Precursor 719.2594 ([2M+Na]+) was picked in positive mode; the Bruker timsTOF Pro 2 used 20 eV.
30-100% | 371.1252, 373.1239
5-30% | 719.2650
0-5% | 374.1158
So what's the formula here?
C17H21ClN4O2
